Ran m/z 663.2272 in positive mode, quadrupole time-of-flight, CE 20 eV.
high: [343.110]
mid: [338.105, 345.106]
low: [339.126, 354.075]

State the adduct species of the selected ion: [2M+Na]+. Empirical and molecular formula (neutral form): C16H20N2O3S.
